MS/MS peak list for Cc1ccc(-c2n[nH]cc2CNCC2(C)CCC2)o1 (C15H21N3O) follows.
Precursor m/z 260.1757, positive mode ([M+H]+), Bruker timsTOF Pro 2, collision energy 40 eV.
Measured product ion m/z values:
[79.055]=0.16 [C6H7+] / [106.066]=0.52 / [116.050]=0.27 / [118.053]=0.19 [C7H6N2+] / [119.061]=0.17 [C7H7N2+] / [132.046]=0.11 [C8H6NO+] / [133.077]=0.87 [C8H9N2+] / [161.072]=1.00 [C9H9N2O+]
